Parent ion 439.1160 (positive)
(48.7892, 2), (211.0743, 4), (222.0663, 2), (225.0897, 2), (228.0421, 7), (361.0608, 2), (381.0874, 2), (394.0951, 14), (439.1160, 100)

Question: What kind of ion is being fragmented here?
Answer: [M+H]+
Question: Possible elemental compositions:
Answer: C10H19ClF4N10OS (-0.3 ppm), C22H19ClN4O4 (-1.7 ppm), C13H18ClF3N10S (+2.3 ppm), C15H25Cl2N6O3P (-3.6 ppm), C28H16F2O3 (+4.5 ppm); 148 CHNOPSFCl formulas within 5 ppm
Question: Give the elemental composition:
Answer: C22H19ClN4O4
Question: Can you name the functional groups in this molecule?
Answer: amide, methoxy, aniline nitrogen, benzene ring, pyridine, aryl chloride
Question: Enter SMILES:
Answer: c1c(NCc2cc(Cl)c(OCC(N)=O)c(OC)c2)cccc1-c1nc2ncccc2o1
Question: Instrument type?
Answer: Orbitrap ID-X
Question: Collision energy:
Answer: NCE 20%
